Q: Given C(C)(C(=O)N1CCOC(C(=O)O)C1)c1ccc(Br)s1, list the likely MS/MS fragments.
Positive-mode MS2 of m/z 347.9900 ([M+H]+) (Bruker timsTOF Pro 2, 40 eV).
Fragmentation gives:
+++, above 30% of base peak: m/z 110.019 188.938
++, 5-30%: m/z 86.061 132.065
+, below 5%: m/z 109.011
CCS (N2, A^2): 166.5
